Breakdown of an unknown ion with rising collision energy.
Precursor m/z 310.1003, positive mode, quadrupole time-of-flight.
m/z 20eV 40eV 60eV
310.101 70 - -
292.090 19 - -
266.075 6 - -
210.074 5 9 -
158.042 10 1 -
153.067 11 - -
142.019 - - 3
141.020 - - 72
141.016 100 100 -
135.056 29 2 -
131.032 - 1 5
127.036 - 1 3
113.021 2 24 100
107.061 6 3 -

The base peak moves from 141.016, C7H3F2O+, at the lowest energy to 113.021, C6H3F2+, at the highest.
1. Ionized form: [M+H]+
2. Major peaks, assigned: 292.090 C14H12F2N3O2+; 141.020 C9H3NO+; 141.016 C7H3F2O+; 113.021 C6H3F2+
3. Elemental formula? C14H13F2N3O3
4. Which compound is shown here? 3,4-difluoro-N-[(3S,4S)-4-(1H-pyrazol-4-yloxy)oxolan-3-yl]benzamide
5. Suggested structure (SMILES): O=C(NC1COCC1Oc1cn[nH]c1)c1ccc(F)c(F)c1
